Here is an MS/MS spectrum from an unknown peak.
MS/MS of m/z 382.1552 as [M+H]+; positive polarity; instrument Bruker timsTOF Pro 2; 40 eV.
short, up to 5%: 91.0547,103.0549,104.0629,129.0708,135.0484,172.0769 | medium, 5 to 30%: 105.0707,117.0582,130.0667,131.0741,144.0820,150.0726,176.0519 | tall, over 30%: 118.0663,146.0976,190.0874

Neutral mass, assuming [M+H]+: 382.1552 - 1.0073 = 381.1479 Da.
formula_candidates=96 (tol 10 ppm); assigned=C21H20FN3O3; error=-2.5 ppm; rdbe=13
Explained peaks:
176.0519 C10H7FNO+, loss of C11H14N2O2
150.0726 C9H9FN+, loss of C12H12N2O3
Explained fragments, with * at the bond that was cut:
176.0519 *C(=O)c1cc2c(C)c(F)ccc2[nH]1
150.0726 *c1cc2c(C)c(F)ccc2[nH]1
Everything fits 5-fluoro-4-methyl-N-{1-[3-(2-oxo-1,3-oxazolidin-3-yl)phenyl]ethyl}-1H-indole-2-carboxamide, C21H20FN3O3, SMILES Cc1c(F)ccc2[nH]c(C(=O)NC(C)c3cccc(N4CCOC4=O)c3)cc12.
